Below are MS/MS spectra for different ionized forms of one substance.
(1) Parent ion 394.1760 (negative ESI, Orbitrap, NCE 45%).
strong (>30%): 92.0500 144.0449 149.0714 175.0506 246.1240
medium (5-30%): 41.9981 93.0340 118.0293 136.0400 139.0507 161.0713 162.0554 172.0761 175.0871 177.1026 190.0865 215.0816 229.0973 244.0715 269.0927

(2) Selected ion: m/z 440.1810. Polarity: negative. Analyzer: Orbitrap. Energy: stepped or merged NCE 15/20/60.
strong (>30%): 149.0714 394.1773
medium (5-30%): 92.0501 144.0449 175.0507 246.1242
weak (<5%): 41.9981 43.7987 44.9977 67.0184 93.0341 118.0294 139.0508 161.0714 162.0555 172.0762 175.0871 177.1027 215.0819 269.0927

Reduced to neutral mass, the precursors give 395.1833 from 394.1760 as [M-H]-, 395.1828 from 440.1810 as [M+HCOO]-.
Question: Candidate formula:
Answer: C22H25N3O4
Question: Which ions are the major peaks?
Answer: from the [M+HCOO]- precursor, 394.1773 C22H24N3O4-; 246.1242 C13H16N3O2-; 149.0714 C8H9N2O-; 144.0449 C9H6NO-; 92.0501 C6H6N-
Question: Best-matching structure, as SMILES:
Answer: CCOc1ccccc1C(=O)N1CCCC1C(=O)Nc1cccc(C(=O)NC)c1
